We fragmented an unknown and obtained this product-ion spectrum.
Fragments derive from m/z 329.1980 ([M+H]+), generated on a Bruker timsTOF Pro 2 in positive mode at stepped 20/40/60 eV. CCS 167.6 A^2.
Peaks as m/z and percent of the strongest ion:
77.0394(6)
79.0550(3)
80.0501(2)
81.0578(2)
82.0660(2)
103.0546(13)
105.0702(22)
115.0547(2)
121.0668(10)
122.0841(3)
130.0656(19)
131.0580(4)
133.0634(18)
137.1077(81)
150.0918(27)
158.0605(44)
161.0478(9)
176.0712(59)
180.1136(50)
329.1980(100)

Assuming [M+H]+, what neutral mass results? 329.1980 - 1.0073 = 328.1907 Da.
With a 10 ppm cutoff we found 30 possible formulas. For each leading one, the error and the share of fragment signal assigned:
C15H25FN4O3 -1.1 ppm, 56%
C18H24N4O2 +2.4 ppm, 88%
C11H21FN10O +7.1 ppm, 63%
best_formula=C18H24N4O2 ppm_error=+2.4 rdbe=9
Taking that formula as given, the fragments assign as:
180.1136 C9H14N3O+, loss of C9H11NO
176.0712 C10H10NO2+, loss of C8H15N3
158.0605 C10H8NO+, loss of C8H17N3O
150.0918 C9H12NO+, loss of C9H13N3O
137.1077 C8H13N2+, loss of C10H12N2O2
133.0634 C9H9O+, loss of C9H16N4O
130.0656 C9H8N+, loss of C9H17N3O2
105.0702 C8H9+, loss of C10H16N4O2
103.0546 C8H7+, loss of C10H18N4O2
Note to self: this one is Cc1nn(C)c(C)c1CCNC(=O)N1CCc2ccc(O)cc2C1, C18H24N4O2.
